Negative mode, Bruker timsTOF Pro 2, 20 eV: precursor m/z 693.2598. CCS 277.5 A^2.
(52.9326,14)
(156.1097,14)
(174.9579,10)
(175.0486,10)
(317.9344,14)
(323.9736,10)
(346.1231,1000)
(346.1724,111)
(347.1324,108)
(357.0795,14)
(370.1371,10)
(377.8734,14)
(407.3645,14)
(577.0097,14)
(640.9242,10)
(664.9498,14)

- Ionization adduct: [2M-H]-
- Write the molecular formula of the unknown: C19H19F2NO3
